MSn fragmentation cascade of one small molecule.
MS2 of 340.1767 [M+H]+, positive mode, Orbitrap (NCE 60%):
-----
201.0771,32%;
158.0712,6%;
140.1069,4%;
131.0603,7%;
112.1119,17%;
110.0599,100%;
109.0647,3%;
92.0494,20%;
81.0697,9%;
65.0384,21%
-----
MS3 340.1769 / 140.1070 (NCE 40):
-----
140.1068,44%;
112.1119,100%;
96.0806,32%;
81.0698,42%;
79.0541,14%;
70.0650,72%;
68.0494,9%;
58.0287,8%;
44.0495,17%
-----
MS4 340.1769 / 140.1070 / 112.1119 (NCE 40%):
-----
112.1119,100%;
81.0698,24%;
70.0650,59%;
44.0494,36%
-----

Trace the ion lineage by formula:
C18H22N5O2+, minus C10H8N4O gives C8H14NO+, minus CO gives C7H14N+
{"formula": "C18H21N5O2", "smiles": "CN1C(=O)N(c2ccnn2Cc2ccccn2)C(=O)C12CCCCC2"}
